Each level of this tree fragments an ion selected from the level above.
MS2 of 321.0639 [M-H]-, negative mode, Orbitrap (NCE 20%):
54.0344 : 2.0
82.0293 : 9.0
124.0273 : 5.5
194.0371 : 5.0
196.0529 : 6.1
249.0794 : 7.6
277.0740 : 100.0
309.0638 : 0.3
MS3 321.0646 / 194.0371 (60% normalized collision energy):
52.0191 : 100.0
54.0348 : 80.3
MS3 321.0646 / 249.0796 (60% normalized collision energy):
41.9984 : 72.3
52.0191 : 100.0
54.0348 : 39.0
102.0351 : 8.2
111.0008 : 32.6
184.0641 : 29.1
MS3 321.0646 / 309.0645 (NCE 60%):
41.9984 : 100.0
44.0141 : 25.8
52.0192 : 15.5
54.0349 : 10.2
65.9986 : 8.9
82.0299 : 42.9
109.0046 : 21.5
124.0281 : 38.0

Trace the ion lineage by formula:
C15H14ClN2O4-, minus C5H5NO3 gives C10H9ClNO-
C15H14ClN2O4-, minus C2O3 gives C13H14ClN2O-
C15H14ClN2O4-, minus C gives C14H14ClN2O4-
Formula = C15H15ClN2O4
Smiles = CCC(NC(=O)c1ncoc1C)(C(=O)O)c1ccc(Cl)cc1
